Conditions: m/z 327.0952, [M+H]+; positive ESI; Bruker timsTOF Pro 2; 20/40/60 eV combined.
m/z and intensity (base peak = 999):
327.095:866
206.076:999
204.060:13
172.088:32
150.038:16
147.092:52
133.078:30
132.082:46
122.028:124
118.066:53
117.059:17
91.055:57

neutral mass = 326.0871
precursor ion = C13H19N4O2S2+
fragments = 206.076 C10H12N3S+, 172.088 C10H10N3+, 122.028 C3H8NO2S+, 91.055 C7H7+
formula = C13H18N4O2S2
rdbe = 7
groups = sulfonamide, thioether, benzene ring
smiles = Cc1ccc(-c2nnc(SCCNS(C)(=O)=O)n2C)cc1
